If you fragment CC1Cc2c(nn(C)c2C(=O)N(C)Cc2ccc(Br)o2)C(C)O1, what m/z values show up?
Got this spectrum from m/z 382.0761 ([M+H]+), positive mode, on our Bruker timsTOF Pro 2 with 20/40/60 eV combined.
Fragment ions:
```
* 121.077 -> 21 (C7H9N2+)
* 130.950 -> 43 (C4H4Br+)
* 149.072 -> 21 (C8H9N2O+)
* 158.945 -> 59 (C5H4BrO+)
* 382.077 -> 100 (C16H21BrN3O3+)
```
CCS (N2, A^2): 179.5
